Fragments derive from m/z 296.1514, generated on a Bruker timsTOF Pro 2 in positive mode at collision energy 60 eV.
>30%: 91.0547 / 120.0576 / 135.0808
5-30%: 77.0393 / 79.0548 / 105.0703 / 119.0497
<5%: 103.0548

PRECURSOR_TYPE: [M+H]+. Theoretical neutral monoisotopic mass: 295.1433. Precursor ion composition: C16H18N5O+. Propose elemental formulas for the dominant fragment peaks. 135.0808 C9H11O+, 119.0497 C8H7O+, 91.0547 C7H7+. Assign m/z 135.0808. C9H11O+. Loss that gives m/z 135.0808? C7H7N5. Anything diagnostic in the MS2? 91.0547 = benzyl/tropylium, 77.0393 = phenyl. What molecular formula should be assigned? C16H17N5O. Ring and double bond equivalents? 11. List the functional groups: methoxy, aniline nitrogen, benzene ring, pyridine, pyrimidine. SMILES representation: COc1ccc(CNc2ncnc3nc(N)ccc23)cc1C.
